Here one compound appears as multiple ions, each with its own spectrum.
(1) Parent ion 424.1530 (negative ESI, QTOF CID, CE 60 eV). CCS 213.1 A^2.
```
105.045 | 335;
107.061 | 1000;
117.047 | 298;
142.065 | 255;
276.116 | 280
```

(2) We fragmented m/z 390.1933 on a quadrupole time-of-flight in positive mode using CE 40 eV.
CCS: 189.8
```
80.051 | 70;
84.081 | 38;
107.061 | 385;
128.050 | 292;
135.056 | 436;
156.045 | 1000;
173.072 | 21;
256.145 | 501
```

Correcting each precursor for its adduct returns 389.1836 from 424.1530 as [M+Cl]-; 389.1860 from 390.1933 as [M+H]+.
FORMULA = C22H23N5O2
FRAGMENTS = from the [M+Cl]- precursor, 107.061 C6H7N2-, 105.045 C6H5N2-
SMILES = CC1C(NC(=O)C2CC2c2c[nH]cn2)CCN1C(=O)c1cncc2ccccc12
